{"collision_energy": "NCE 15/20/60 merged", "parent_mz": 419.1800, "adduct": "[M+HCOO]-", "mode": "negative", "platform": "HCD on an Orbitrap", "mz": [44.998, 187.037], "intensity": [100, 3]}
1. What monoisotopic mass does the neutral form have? 374.1817
2. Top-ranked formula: C18H25F3N2O3
3. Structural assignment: CC(O)CN1CCN(C(=O)C(C)(O)c2ccccc2C(F)(F)F)CC1C
